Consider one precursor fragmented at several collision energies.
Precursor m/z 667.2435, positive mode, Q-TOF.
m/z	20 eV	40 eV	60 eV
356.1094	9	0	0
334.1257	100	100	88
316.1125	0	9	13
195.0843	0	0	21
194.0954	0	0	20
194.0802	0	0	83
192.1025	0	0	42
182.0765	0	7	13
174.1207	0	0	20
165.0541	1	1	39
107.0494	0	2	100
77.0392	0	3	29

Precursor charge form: [2M+H]+
Q: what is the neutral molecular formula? C18H17F2NO3
Proposed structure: O=C(COc1ccccc1)N1CC(O)CC1c1ccc(F)c(F)c1
